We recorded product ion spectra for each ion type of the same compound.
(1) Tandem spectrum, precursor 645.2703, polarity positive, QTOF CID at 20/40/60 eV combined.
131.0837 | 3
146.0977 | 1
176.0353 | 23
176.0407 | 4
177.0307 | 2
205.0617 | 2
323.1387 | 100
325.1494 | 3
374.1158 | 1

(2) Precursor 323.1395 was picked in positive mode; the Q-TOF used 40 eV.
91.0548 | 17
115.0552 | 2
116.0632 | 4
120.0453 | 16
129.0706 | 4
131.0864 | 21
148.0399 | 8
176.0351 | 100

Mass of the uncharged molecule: 322.1315 from 645.2703 as [2M+H]+, 322.1322 from 323.1395 as [M+H]+.
formula	C19H18N2O3
fragments	from the [2M+H]+ precursor, 323.1387 C19H19N2O3+, 176.0353 C9H6NO3+
smiles	CC1Cc2ccccc2CN1C(=O)c1cccc2c1oc(=O)n2C
name	3-methyl-7-(3-methyl-1,2,3,4-tetrahydroisoquinoline-2-carbonyl)-2,3-dihydro-1,3-benzoxazol-2-one
